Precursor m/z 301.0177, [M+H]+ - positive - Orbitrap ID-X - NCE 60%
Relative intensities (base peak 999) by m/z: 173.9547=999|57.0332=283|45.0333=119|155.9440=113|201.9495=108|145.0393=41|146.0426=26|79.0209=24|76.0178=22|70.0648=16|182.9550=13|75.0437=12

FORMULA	C11H13BrN2O3
SMILES	O=C(NCC1COCCO1)c1ncccc1Br
